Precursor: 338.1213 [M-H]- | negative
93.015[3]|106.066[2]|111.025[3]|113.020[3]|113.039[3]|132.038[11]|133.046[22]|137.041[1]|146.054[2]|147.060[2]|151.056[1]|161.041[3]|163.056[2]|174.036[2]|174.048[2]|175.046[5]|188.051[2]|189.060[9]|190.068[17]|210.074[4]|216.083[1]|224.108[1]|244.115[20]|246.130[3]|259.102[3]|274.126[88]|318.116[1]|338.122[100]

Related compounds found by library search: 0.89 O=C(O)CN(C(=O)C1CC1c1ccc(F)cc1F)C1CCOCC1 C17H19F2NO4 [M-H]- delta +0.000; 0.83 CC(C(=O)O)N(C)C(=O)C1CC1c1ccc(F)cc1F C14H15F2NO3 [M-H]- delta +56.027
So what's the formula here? C17H19F2NO4
Assign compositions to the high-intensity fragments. 244.115 C15H15FNO-, 210.074 C11H10F2NO-, 190.068 C11H9FNO-, 133.046 C9H6F-, 132.038 C9H5F-
In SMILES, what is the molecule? O=C(O)CN(C(=O)C1CC1c1c(F)cccc1F)C1CCOCC1
Instrument: Bruker timsTOF Pro 2
Collision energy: stepped 20/40/60 eV
CCS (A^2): 183.0
